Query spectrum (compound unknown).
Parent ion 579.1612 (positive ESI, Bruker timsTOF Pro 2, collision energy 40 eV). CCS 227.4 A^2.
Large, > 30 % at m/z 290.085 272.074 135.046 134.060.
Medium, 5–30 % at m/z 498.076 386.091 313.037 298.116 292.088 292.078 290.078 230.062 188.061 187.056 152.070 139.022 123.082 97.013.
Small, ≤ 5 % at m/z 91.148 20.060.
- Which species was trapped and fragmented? [2M+H]+
- exact_mass_neutral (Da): 289.0773
- What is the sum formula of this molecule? C15H15NO3S
- Report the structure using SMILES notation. O=C(CCc1cccs1)NCc1ccc(C(=O)O)cc1
- Identity: 4-{[3-(thiophen-2-yl)propanamido]methyl}benzoic acid
